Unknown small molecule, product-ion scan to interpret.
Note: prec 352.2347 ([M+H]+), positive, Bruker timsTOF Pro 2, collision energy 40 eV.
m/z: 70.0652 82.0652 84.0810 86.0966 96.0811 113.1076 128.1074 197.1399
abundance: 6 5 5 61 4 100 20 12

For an [M+H]+ ion, the uncharged species has mass 352.2347 - 1.0073 = 351.2274 Da.
Got 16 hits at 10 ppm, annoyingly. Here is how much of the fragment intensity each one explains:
C17H29N5O3 +1.1 ppm, 100%
C15H34N3O4P -3.6 ppm, 100%
C15H26FN9 -6.0 ppm, 100%
Although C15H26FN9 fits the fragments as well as C17H29N5O3 does, the formula is C17H29N5O3 (+1.1 ppm, RDBE 6).
The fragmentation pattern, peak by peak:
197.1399 C9H17N4O+, loss of C8H13NO2
128.1074 C7H14NO+, loss of C10H16N4O2
113.1076 C6H13N2+, loss of C11H17N3O3
86.0966 C5H12N+, loss of C12H18N4O3; leucine/isoleucine immonium
70.0652 C4H8N+, loss of C13H22N4O3
Q: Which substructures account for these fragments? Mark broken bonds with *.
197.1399 *N1CCCN(Cc2noc(C)n2)CC1
128.1074 *C(CC(C)C)NC(C)=O
113.1076 *CN1CCCN(*)CC1
86.0966 *NC(*)CC(C)C
Formula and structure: C17H29N5O3; CC(=O)NC(CC(C)C)C(=O)N1CCCN(Cc2noc(C)n2)CC1
